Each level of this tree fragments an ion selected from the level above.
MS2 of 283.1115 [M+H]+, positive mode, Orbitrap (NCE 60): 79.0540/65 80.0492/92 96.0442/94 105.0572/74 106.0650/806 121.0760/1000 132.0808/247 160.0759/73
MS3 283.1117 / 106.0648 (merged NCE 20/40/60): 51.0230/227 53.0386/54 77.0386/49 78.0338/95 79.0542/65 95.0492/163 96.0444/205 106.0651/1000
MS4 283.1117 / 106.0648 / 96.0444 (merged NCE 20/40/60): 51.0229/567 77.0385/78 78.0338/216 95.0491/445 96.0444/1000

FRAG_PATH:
C13H19N2O3S+, minus C6H11NO3S gives C7H8N+
1. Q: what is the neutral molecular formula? C13H18N2O3S
2. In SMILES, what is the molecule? CC(NC(=O)C1(S(C)(=O)=O)CCC1)c1cccnc1
